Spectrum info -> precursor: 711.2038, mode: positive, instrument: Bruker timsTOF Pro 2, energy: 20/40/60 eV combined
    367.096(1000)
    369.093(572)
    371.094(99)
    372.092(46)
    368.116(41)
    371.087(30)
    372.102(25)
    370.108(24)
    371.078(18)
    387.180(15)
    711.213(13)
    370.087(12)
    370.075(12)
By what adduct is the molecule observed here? [2M+Na]+. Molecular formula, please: C16H22Cl2N2O2. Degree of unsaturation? 6.
